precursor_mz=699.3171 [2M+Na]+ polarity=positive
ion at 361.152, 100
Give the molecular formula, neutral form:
C20H22N2O3
Which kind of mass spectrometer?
Bruker timsTOF Pro 2
Which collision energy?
stepped 20/40/60 eV
Collision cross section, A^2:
268.6
